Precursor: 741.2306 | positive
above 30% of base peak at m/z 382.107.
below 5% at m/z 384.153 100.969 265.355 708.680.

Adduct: [2M+Na]+
Neutral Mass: 359.1191
Formula: C19H21NO4S
Name: 4-(2-hydroxy-5-phenoxybenzoyl)-2,2-dimethyl-1lambda4-thiomorpholin-1-one
Smiles: CC1(C)CN(C(=O)c2cc(Oc3ccccc3)ccc2O)CCS1=O
Instrument: Bruker timsTOF Pro 2
Collision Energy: 20 eV
